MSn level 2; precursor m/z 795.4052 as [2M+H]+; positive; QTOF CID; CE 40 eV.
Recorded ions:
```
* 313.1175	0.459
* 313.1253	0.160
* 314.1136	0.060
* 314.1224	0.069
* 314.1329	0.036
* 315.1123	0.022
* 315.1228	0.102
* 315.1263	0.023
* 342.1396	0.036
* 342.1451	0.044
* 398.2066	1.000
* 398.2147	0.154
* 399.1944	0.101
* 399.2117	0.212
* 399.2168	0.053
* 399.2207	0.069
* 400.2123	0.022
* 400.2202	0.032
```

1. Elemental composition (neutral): C22H27N3O4
2. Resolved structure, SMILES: CC(C)(C)N1CC(C(=O)Nc2cccc(-c3cc(OC)cc(OC)c3)n2)CC1=O
